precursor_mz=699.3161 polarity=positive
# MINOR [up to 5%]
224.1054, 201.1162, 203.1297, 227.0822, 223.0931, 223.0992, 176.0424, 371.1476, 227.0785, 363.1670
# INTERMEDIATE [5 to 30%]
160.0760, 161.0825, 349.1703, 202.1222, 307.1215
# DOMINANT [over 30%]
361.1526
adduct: [2M+Na]+
formula: C20H22N2O3
smiles: COc1ccccc1C(C)NC(=O)C1Cc2ccccc2N1C(C)=O
instrument: Bruker timsTOF Pro 2
collision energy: 60 eV
ccs: 262.9
